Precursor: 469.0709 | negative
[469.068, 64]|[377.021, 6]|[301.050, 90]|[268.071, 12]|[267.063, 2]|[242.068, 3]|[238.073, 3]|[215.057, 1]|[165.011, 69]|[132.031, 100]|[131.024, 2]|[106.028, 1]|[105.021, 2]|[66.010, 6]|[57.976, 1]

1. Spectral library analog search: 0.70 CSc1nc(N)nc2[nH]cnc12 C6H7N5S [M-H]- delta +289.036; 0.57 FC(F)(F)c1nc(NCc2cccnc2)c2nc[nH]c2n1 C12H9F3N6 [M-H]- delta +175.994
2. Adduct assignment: [M+Cl]-
3. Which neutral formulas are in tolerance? C17H21ClF6N2S (-0.7 ppm), C15H12F2N10O4 (+0.9 ppm), C16H26Cl2F2N2O3S (+1.3 ppm), C17H18N6O6S (+1.5 ppm), C14H23Cl2F3N6S (-4.4 ppm); 150 CHNOPSFCl formulas within 5 ppm
4. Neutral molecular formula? C17H18N6O6S
5. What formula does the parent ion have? C17H18ClN6O6S-
6. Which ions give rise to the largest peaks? 132.031 C5H2N5-
7. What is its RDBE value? 12
8. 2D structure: Nc1nc(SCc2ccc([N+](=O)[O-])cc2)c2ncn(C3OC(CO)C(O)C3O)c2n1
9. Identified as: NBTGR
10. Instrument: Orbitrap ID-X, MSn scans merged into one pseudo-MS2
11. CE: merged NCE 15/20/40/60
